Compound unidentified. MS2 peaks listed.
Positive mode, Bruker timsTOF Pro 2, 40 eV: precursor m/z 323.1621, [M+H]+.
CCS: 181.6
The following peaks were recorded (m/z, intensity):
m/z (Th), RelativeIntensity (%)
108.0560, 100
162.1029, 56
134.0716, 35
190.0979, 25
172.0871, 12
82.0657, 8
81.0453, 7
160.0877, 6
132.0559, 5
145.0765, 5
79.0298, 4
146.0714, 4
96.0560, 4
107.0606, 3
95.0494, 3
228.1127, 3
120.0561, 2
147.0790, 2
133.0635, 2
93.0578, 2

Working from [M+H]+: M = 323.1621 - 1.0073 = 322.1548 Da.
Elemental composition C17H18N6O (+1.9 ppm, RDBE 12), picked from 39 formulas within 10 ppm.
Main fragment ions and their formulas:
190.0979 C10H12N3O+, loss of C7H7N3
172.0871 C10H10N3+, loss of C7H9N3O
162.1029 C9H12N3+, loss of C8H7N3O
134.0716 C7H8N3+, loss of C10H11N3O
108.0560 C5H6N3+, loss of C12H13N3O
82.0657 C5H8N+, loss of C12H11N5O
81.0453 C4H5N2+, loss of C13H14N4O
The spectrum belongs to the C17H18N6O compound O=C(Nc1ccc2[nH]ncc2c1)C1CCN(c2cnccn2)CC1.
